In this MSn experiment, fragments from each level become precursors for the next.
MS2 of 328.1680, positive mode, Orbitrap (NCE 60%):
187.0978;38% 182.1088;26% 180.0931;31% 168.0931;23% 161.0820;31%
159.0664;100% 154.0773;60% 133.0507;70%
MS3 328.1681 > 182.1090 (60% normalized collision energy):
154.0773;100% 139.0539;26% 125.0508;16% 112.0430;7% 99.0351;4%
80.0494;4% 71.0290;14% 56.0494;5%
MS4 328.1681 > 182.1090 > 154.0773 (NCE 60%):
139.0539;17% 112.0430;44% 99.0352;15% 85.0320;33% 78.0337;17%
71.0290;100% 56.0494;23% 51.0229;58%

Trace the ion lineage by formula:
C16H19FN7+ -(C7H6N4)-> C9H13FN3+ -(C2H4)-> C7H9FN3+
- So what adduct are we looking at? [M+H]+
- Which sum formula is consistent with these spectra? C16H18FN7
- Annotated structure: CCc1ncnc(N2CCCN(c3nccc(C#N)n3)CC2)c1F
